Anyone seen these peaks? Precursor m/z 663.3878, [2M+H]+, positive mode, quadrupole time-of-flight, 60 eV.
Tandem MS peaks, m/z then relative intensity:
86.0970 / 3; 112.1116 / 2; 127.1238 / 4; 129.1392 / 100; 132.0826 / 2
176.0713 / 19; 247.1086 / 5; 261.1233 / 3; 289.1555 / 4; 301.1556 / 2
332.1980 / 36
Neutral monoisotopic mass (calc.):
331.1896
Elemental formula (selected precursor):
C36H51N6O6+
Give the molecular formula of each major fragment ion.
332.1980 C18H26N3O3+; 176.0713 C10H10NO2+; 129.1392 C7H17N2+
Propose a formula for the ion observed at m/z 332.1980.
C18H26N3O3+
Identify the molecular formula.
C18H25N3O3
Hydrogen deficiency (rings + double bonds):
8
Present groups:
amide, tertiary amine, carbamate, benzene ring, piperazine
In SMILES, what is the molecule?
CCC1CN(C)CCN1C(=O)Cc1ccc(N2CCOC2=O)cc1
